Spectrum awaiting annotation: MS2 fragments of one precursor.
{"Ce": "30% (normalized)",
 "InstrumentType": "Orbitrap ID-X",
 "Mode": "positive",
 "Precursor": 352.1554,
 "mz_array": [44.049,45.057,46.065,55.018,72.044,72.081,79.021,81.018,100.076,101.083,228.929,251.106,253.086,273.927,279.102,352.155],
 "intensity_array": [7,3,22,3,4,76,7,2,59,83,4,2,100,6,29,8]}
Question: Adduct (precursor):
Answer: [M+H]+
Question: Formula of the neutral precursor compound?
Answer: C21H21NO4
Question: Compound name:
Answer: IMT1
Question: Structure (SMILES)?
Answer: Cc1ccccc1-c1cc(=O)oc2cc(OC(C)C(=O)N(C)C)ccc12
